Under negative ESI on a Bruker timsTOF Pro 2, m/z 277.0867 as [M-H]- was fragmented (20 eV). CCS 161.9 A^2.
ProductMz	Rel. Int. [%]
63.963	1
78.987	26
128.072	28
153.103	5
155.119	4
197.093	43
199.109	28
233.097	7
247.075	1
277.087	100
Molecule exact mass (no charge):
278.0936
What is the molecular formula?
C10H18N2O5S
What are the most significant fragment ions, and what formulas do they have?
199.109 C9H15N2O3-, 197.093 C9H13N2O3-, 128.072 C6H10NO2-
Substructures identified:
carboxylic acid, amide, sulfonamide, pyrrolidine
Structure, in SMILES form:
CN(CC(=O)N1CCC(C)(C(=O)O)C1)S(C)(=O)=O
